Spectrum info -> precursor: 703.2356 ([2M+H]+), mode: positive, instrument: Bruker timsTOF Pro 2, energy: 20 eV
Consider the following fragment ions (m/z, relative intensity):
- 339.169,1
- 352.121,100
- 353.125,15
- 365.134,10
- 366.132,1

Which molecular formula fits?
C18H14FN5O2
From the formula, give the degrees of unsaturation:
14
